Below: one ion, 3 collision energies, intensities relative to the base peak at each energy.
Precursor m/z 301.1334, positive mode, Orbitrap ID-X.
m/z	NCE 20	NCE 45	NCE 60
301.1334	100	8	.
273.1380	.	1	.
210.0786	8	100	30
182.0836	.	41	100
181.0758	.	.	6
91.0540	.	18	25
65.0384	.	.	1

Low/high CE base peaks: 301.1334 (C20H17N2O+) / 182.0836 (C12H10N2+).
Adduct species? [M+H]+
What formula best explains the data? C20H16N2O
Elucidated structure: c1cccc(COc2ccc(-c3nc4ccccc4[nH]3)cc2)c1
Putative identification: 2-[4-(benzyloxy)phenyl]-1H-benzimidazole
